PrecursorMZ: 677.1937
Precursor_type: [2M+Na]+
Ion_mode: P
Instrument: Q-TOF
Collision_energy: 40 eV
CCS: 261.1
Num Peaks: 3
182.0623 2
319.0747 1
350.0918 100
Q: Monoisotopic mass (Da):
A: 327.1019
Q: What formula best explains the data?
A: C17H14FN3O3
Q: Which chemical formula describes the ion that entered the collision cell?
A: C34H28F2N6NaO6+
